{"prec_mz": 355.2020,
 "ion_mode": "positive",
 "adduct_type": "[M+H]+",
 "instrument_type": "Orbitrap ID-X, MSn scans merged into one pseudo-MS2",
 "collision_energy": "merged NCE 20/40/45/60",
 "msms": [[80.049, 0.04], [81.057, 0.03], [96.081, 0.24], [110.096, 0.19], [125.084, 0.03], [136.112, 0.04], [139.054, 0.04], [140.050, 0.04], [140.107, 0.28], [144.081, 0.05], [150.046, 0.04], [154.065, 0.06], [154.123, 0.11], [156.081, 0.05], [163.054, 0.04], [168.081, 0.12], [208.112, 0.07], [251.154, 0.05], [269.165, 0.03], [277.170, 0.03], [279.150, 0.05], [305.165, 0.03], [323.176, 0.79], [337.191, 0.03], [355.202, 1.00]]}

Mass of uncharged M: 354.1943. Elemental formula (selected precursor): C21H27N2O3+. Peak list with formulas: 323.176 C20H23N2O2+; 168.081 C12H10N+; 140.107 C8H14NO+; 110.096 C7H12N+; 96.081 C6H10N+. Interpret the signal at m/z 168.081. C12H10N+. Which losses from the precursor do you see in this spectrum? CH4O (methanol) to 323.176. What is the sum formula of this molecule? C21H26N2O3. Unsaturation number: 10. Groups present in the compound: ester; alcohol; methoxy; tertiary amine; aniline nitrogen; benzene ring; piperidine. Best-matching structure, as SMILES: COC(=O)C1=C2Nc3ccccc3C23CCN2CCCC(C(C)O)(C1)C23. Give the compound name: Minovincinine.
